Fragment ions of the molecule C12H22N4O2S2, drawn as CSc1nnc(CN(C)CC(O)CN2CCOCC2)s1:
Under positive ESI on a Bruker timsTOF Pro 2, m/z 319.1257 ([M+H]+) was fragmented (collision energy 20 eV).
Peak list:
100.0764 <0.59> 102.0923 <0.05> 144.1027 <0.13> 187.1448 <1.00> 232.0567 <0.06> 319.1262 <0.93>
CCS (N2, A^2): 167.9
